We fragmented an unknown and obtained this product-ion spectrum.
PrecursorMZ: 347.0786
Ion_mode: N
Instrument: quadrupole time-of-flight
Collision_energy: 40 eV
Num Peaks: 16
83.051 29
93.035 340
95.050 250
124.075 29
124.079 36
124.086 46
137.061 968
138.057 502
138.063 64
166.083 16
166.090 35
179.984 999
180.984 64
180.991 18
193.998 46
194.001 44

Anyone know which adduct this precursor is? [M-H]-. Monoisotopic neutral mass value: 348.0852. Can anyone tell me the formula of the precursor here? C15H15ClF3N2O2-. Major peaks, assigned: 179.984 C6H2ClF3N-, 138.057 C7H8NO2-, 137.061 C8H9O2-. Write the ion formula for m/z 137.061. C8H9O2-. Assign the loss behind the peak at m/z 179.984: C9H13NO2. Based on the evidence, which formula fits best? C15H16ClF3N2O2. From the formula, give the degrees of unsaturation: 7. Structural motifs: amide, alcohol, pyridine, trifluoromethyl, aryl chloride. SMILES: O=C(NCC1(C2(O)CCC2)CC1)c1ncc(C(F)(F)F)cc1Cl. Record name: 3-chloro-N-{[1-(1-hydroxycyclobutyl)cyclopropyl]methyl}-5-(trifluoromethyl)pyridine-2-carboxamide.
